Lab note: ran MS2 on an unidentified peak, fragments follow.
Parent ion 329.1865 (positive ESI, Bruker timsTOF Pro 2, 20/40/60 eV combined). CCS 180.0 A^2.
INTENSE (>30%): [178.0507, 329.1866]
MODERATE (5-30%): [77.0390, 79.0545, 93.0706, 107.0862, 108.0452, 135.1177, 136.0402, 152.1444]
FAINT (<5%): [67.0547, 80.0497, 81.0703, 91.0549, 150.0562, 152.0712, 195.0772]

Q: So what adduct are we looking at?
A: [M+H]+
Q: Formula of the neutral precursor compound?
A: C19H24N2O3
Q: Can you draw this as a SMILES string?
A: CC(=O)Nc1ccc(O)c(C(=O)N2CC3CC4CC(C3)CC2C4)c1
